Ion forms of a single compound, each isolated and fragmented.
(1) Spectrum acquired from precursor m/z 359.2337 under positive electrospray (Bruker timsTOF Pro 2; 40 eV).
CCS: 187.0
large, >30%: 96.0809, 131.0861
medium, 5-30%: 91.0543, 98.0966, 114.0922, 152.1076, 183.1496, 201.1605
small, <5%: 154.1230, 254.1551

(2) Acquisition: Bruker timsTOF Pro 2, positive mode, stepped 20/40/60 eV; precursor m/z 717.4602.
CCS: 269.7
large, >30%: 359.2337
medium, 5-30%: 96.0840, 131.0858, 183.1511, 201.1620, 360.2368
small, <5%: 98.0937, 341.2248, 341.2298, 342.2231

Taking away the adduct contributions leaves 358.2264 from 359.2337 as [M+H]+; 358.2265 from 717.4602 as [2M+H]+.
Molecular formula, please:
C21H30N2O3
Determine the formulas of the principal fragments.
from the [2M+H]+ precursor, 359.2337 C21H31N2O3+, 183.1511 C10H19N2O+, 131.0858 C10H11+
Give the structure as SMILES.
O=C(C1CCCc2ccccc21)N1CCC(O)(CN2CCOCC2)CC1
